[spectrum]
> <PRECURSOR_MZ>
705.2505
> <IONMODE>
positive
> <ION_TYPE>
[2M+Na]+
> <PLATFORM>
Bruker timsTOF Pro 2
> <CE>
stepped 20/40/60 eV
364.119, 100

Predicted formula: C16H23NO5S
Elemental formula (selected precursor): C32H46N2NaO10S2+
Annotate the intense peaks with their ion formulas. 364.119 C16H23NNaO5S+
Rings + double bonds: 6
